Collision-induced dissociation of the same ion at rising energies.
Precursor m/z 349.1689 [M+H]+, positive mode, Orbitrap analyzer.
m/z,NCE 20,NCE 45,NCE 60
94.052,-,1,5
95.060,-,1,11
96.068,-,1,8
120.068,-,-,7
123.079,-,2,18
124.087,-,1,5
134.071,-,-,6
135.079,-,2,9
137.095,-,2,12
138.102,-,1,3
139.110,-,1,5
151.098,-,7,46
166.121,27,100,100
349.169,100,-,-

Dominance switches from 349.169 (C17H25N4O2S+) to 166.121 (C8H14N4+) across the collision energy range.
{"formula": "C17H24N4O2S", "smiles": "Cc1cc(C)c(S(=O)(=O)Nc2c(C)nc(N(C)C)nc2C)cc1C"}
